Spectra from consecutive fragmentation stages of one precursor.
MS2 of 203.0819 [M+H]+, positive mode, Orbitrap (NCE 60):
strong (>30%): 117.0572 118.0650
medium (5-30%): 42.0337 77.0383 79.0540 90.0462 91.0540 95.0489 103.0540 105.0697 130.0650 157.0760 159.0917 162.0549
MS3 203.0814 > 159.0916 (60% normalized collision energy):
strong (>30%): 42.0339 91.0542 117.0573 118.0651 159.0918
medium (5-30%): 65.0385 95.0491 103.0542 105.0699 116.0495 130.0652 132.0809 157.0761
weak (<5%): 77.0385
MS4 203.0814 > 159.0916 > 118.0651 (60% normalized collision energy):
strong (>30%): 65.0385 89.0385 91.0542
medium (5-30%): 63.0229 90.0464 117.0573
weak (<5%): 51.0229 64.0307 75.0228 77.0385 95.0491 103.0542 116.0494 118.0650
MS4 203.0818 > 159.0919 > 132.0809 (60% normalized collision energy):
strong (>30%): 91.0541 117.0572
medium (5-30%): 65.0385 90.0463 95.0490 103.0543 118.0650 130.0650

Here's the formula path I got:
C11H11N2O2+ -(CO2)-> C10H11N2+ -(C2H3N)-> C8H8N+
C11H11N2O2+ -(CO2)-> C10H11N2+ -(CHN)-> C9H10N+
1. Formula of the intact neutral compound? C11H10N2O2
2. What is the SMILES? Cc1cc(-n2ccnc2)ccc1C(=O)O
3. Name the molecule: 4-(1H-imidazol-1-yl)-2-methylbenzoic acid
